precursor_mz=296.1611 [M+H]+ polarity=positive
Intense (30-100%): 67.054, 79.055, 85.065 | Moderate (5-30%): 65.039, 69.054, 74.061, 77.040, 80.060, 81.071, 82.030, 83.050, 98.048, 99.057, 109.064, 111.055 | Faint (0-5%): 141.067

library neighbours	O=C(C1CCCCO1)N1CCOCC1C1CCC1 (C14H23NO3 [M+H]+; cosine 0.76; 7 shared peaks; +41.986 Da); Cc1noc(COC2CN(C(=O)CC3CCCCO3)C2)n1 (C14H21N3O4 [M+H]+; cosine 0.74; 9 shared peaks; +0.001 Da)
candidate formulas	C14H21N3O4 (+2.1 ppm), C13H26ClNO4 (-4.1 ppm), C11H25N3O4S (-9.3 ppm); 19 CHNOPSFCl formulas within 10 ppm
formula	C14H21N3O4
smiles	Cc1nnc(COC2CN(C(=O)CC3CCCCO3)C2)o1
instrument	Bruker timsTOF Pro 2
collision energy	60 eV
ccs	169.9
